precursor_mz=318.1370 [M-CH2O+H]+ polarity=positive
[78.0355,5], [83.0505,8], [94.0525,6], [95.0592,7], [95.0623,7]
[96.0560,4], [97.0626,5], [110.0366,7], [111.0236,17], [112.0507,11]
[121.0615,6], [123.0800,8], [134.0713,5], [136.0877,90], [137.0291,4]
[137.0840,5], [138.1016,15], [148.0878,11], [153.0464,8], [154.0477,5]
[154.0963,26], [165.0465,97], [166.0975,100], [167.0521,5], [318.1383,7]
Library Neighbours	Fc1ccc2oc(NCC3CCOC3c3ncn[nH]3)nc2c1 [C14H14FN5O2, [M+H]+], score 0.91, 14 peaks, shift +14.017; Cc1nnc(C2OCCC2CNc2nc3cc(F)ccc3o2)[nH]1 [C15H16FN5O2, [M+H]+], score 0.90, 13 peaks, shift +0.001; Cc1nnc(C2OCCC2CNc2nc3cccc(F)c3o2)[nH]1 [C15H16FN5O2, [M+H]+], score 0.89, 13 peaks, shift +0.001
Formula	C16H21N5O2S
Smiles	CCOc1cc(C)nc(N2CCN(C(=O)c3cnc(C)s3)CC2)n1
Name	4-ethoxy-6-methyl-2-[4-(2-methyl-1,3-thiazole-5-carbonyl)piperazin-1-yl]pyrimidine
Instrument	Bruker timsTOF Pro 2
Collision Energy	40 eV
Ccs	169.0
